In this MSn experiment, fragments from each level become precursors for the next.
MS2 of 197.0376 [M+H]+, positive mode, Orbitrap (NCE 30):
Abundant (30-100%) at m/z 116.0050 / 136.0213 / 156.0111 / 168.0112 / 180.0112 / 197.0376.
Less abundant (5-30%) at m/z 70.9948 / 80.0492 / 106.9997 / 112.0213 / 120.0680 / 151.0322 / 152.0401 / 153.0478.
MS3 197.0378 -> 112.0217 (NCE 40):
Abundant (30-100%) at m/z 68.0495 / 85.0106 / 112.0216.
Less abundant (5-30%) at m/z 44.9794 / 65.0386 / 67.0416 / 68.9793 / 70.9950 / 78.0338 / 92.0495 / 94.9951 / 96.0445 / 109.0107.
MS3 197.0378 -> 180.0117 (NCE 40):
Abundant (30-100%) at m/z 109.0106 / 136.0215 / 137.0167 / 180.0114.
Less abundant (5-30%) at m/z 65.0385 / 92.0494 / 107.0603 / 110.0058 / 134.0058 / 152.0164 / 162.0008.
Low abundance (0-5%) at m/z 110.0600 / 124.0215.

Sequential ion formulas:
C8H9N2O2S+ -(H3N)-> C8H6NO2S+
Determine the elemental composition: C8H8N2O2S. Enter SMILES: Cc1nn(C)c2sc(C(=O)O)cc12.
